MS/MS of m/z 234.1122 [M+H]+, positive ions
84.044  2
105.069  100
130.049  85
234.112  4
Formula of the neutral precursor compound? C13H15NO3
Give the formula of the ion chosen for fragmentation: C13H16NO3+
Which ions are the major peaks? 130.049 C5H8NO3+, 105.069 C8H9+
Q: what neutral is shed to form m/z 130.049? C8H8
Resolved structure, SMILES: CC(c1ccccc1)N1CC(C(=O)O)CC1=O
MS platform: Orbitrap ID-X
Which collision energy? NCE 20
